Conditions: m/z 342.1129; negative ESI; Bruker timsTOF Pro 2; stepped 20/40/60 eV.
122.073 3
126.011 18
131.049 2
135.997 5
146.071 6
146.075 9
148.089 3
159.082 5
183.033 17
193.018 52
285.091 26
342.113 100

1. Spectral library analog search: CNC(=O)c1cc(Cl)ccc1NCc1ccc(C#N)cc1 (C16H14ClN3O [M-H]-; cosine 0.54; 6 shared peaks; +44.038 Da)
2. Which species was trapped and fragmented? [M-H]-
3. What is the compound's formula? C17H18ClN5O
4. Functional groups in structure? amide; aniline nitrogen; benzene ring; imidazole; pyrimidine; aryl chloride
5. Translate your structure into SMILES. c1(C)cc(C)n2cc(CNc3ccc(Cl)cc3C(=O)NC)nc2n1
6. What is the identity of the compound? 5-chloro-2-[({5,7-dimethylimidazo[1,2-a]pyrimidin-2-yl}methyl)amino]-N-methylbenzamide
